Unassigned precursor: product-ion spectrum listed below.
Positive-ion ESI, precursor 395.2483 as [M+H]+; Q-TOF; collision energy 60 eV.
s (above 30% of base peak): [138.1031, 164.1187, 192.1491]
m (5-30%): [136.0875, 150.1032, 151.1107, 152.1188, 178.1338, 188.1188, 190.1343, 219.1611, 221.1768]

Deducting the [M+H]+ adduct from the precursor gives 395.2483 - 1.0073 = 394.2410 Da.
Filtering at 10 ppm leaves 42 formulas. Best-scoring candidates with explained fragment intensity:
C18H28F2N8 +1.3 ppm, 100%
C20H34N4O2S +2.0 ppm, 100%
C17H30N8O3 -7.8 ppm, 100%
C16H30N10S +8.8 ppm, 100%
Coverage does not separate C20H34N4O2S from C18H28F2N8; the formula is C20H34N4O2S (+2.0 ppm, RDBE 6).
Formulas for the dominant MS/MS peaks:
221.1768 C12H21N4+, loss of C8H14O2S
219.1611 C12H19N4+, loss of C8H16O2S
192.1491 C11H18N3+, loss of C9H17NO2S
190.1343 C11H16N3+, loss of C9H19NO2S
178.1338 C10H16N3+, loss of C10H19NO2S
164.1187 C9H14N3+, loss of C11H21NO2S
138.1031 C7H12N3+, loss of C13H23NO2S
Explained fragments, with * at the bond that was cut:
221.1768 *N1CCCC(c2nnc3n2CCCCC3)C1
219.1611 *N1CCCC(c2nnc3n2CCCCC3)C1
138.1031 *c1nnc2n1CCCCC2
Everything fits 1-(2-cyclohexylethanesulfonyl)-3-{5H,6H,7H,8H,9H-[1,2,4]triazolo[4,3-a]azepin-3-yl}piperidine, C20H34N4O2S, SMILES O=S(=O)(CCC1CCCCC1)N1CCCC(c2nnc3n2CCCCC3)C1.
